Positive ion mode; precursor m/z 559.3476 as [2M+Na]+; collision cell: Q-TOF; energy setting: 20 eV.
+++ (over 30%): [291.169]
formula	C14H24N2O3
fragments	291.169 C14H24N2NaO3+
